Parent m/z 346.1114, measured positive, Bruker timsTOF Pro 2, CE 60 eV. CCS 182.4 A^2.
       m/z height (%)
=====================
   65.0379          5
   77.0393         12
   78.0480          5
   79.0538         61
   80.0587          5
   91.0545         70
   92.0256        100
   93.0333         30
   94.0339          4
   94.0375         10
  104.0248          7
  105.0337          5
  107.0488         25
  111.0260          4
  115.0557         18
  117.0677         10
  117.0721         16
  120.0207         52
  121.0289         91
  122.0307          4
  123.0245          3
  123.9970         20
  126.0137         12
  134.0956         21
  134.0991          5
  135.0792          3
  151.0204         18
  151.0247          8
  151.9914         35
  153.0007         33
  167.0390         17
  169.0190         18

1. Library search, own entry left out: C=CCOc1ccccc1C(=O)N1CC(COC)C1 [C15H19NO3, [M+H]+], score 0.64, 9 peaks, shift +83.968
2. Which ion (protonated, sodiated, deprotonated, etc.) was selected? [M+H]+
3. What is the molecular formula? C18H19NO4S
4. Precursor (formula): C18H20NO4S+
5. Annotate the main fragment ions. 151.9914 C7H4O2S+; 91.0545 C7H7+; 79.0538 C6H7+
6. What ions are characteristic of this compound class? 77.0393 = phenyl
7. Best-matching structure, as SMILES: CCC(NC(=O)c1ccc(S(C)=O)cc1)(C(=O)O)c1ccccc1
8. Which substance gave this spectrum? 2-[(4-methanesulfinylphenyl)formamido]-2-phenylbutanoic acid
